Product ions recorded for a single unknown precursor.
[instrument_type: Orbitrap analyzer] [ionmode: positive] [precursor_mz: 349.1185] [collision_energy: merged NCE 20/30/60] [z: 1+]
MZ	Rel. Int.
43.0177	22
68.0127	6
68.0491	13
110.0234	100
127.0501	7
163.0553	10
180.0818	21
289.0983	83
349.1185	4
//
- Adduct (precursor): [M+H]+
- Theoretical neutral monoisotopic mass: 348.1121
- Determine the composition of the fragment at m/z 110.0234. C5H4NO2+
- Top-ranked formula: C17H17FN2O5
- Substructures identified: ester; amide; methoxy; benzene ring; pyrrolidine; aryl fluoride
- Proposed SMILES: COC(=O)C1CC(Oc2ccccc2F)CN1C(=O)c1cc(C)on1
